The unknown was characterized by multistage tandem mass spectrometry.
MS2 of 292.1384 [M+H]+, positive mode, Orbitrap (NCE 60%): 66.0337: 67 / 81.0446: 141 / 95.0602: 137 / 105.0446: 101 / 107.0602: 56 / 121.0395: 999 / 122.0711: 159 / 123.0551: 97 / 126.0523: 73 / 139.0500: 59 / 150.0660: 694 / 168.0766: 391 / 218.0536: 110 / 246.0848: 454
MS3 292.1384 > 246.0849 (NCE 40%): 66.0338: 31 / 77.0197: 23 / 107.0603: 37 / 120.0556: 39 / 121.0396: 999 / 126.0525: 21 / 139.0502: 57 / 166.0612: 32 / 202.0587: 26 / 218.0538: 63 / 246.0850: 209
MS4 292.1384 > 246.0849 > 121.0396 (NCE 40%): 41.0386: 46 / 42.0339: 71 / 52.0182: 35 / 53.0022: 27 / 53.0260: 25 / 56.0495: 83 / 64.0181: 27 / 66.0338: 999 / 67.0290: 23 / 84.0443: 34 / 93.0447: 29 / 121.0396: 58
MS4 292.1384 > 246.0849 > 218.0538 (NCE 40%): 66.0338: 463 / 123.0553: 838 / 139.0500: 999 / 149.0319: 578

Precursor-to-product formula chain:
C11H17F3N5O+ -(CH6N2)-> C10H11F3N3O+ -(C4H6F3N)-> C6H5N2O+
C11H17F3N5O+ -(CH6N2)-> C10H11F3N3O+ -(C2H4)-> C8H7F3N3O+
{"formula": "C11H16F3N5O", "smiles": "NCCC(NC(=O)c1n[nH]c2c1CNCC2)C(F)(F)F"}
